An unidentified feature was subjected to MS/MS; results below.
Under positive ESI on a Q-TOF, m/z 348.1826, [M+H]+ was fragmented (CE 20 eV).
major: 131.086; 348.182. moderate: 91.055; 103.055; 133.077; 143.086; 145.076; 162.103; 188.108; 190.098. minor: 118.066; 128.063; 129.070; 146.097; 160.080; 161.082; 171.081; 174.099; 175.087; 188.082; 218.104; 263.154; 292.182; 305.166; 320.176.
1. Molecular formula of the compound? C20H21N5O
2. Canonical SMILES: Cc1ccc(-c2nnn(CC(=O)NCC3(c4ccccc4)CC3)n2)cc1
